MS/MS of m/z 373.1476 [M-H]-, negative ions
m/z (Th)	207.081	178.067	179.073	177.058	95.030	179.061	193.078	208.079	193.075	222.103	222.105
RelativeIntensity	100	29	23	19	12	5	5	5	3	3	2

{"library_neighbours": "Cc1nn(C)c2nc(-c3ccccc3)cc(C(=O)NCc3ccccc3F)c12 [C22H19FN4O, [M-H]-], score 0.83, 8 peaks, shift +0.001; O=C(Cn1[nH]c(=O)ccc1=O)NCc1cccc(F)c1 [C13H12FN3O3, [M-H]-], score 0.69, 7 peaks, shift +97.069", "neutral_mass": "374.1543", "formula": "C22H19FN4O", "fragments": "95.030 C6H4F-", "smiles": "Cc1nn(C)c2nc(-c3ccccc3)cc(C(=O)NCc3ccc(F)cc3)c12", "instrument": "Bruker timsTOF Pro 2", "collision_energy": "60 eV", "ccs": "197.2"}
